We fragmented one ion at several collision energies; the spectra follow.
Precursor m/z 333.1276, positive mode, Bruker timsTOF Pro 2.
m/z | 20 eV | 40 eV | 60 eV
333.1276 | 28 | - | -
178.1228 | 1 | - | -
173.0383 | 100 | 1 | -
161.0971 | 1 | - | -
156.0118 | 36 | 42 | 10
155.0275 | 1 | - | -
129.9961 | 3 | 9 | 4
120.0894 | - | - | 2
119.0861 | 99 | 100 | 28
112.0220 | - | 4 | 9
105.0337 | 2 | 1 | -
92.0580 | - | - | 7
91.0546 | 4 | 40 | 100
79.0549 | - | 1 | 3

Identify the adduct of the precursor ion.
[M+H]+
MolecularFormula:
C17H20N2O3S
Which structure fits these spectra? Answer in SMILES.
CC(NC(=O)CC(C)(C)c1ccccc1)c1ncc(C(=O)O)s1
